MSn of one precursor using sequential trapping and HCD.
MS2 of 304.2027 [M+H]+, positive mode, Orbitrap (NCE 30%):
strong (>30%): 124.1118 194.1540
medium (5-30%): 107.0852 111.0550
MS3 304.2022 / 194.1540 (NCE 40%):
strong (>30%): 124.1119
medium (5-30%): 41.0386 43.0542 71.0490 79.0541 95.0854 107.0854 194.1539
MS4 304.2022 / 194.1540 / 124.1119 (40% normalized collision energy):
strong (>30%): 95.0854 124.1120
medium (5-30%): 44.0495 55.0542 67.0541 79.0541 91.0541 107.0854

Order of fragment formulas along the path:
C17H26N3O2+, minus C5H6N2O gives C12H20NO+, minus C4H6O gives C8H14N+
Assigned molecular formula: C17H25N3O2. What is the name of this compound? 1-(3a-{[(5-methylpyrimidin-2-yl)oxy]methyl}-octahydrocyclopenta[c]pyrrol-2-yl)-2-methylpropan-1-one. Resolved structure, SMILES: Cc1cnc(OCC23CCCC2CN(C(=O)C(C)C)C3)nc1.
